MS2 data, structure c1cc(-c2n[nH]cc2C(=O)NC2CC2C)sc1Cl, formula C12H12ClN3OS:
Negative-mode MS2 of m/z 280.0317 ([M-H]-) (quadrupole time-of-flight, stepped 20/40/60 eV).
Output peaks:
High (>30%) at m/z 244.0550 [C12H10N3OS-] 280.0316 [C12H11ClN3OS-].
Mid (5-30%) at m/z 117.9882 118.9957 147.0024 [C7H3N2S-] 182.9786 [C7H4ClN2S-] 210.0671.
Low (<5%) at m/z 105.9759 172.9819 [C8HN2OS-] 181.9712 [C7H3ClN2S-] 189.0003 [C8H3N3OS-] 202.0082 [C9H4N3OS-] 228.0234 [C11H6N3OS-] 229.0313 [C11H7N3OS-].
